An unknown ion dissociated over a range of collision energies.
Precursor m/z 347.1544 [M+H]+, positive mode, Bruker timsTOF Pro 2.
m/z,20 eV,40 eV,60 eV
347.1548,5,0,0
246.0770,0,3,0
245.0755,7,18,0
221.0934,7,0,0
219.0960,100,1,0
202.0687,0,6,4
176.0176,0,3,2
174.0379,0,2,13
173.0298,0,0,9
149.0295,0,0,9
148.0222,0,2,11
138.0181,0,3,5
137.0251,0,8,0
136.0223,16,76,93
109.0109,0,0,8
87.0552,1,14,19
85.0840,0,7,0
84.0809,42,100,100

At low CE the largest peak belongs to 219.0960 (C12H15N2S+); by high CE, 84.0809 (C5H10N+) is largest.
1. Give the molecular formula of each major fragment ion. 245.0755 C13H13N2OS+, 219.0960 C12H15N2S+, 174.0379 C10H8NS+, 148.0222 C8H6NS+, 136.0223 C7H6NS+, 87.0552 C3H7N2O+, 84.0809 C5H10N+
2. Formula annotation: C17H22N4O2S
3. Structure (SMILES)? CC(=O)NCCNC(=O)N1CCCCC1c1nc2ccccc2s1
